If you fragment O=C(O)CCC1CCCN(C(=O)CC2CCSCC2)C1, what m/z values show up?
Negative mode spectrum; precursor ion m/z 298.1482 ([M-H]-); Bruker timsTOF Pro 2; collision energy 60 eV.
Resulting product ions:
strong (>30%): 95.050 156.102
medium (5-30%): 68.025 107.048 113.007 138.091 180.140 190.120
weak (<5%): 141.039
CCS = 170.1
